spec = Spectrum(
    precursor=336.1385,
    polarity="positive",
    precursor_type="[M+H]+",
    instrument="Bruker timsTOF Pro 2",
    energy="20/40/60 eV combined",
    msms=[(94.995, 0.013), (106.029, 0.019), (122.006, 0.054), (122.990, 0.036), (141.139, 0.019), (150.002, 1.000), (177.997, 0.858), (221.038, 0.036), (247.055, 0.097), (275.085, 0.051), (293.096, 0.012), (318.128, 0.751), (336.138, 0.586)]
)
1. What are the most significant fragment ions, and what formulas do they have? 318.128 C16H20N3O2S+, 177.997 C8H4NO2S+, 150.002 C7H4NOS+
2. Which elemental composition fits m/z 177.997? C8H4NO2S+
3. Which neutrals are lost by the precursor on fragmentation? H2O (water) to 318.128
4. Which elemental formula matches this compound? C16H21N3O3S
5. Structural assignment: CC(C)(O)CN1CCN(C(=O)c2cnc(-c3ccco3)s2)CC1
6. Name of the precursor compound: 1-{4-[2-(furan-2-yl)-1,3-thiazole-5-carbonyl]piperazin-1-yl}-2-methylpropan-2-ol
